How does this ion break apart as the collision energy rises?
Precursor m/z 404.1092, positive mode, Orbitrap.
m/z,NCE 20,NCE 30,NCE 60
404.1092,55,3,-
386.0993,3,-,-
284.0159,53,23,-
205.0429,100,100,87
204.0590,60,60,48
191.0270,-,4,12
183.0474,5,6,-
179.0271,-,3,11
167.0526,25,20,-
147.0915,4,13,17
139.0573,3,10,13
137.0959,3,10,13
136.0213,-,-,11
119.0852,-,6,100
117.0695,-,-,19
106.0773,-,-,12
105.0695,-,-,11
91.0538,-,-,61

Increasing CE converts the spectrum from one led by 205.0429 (C10H9N2OS+) to one led by 119.0852 (C9H11+).
Determine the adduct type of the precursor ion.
[M+H]+
Formula:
C19H21N3O3S2
Structure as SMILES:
Cc1cc(C)c(S(=O)(=O)NCCn2nc(-c3cccs3)ccc2=O)cc1C
